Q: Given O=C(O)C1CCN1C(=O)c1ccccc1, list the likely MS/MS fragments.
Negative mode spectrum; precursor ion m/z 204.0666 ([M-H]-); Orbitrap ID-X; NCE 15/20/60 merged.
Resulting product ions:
above 30% of base peak: 71.0134	160.0763	204.0659. 5-30%: 120.0451	133.0656. below 5%: 41.9981	82.0294	142.0658.
